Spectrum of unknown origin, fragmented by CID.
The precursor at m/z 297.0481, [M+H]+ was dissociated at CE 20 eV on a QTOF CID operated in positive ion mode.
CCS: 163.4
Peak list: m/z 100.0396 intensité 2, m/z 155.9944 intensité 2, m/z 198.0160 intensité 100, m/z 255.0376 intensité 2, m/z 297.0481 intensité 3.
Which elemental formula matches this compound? C11H12N4O2S2
Which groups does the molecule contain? amide, thiophene
Structure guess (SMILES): CC(=O)NCC(=O)Nc1nc(-c2sccc2C)ns1
Name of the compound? 2-acetamido-N-[3-(3-methylthiophen-2-yl)-1,2,4-thiadiazol-5-yl]acetamide
